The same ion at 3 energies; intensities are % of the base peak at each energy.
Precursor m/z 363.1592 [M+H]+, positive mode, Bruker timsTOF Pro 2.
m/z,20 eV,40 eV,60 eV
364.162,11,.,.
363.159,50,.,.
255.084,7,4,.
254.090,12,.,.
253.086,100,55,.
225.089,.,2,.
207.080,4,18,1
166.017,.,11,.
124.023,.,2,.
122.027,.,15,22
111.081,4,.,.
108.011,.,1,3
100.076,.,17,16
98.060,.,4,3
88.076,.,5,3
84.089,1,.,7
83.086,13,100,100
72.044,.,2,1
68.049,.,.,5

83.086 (C6H11+) becomes the base peak at high energy, while 253.086 (C8H17N2O5S+) holds that role at low energy.
1. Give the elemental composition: C15H26N2O6S
2. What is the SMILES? CS(=O)(=O)N(CC(=O)O)CC1CN(C(=O)C2CCCCC2)CCO1
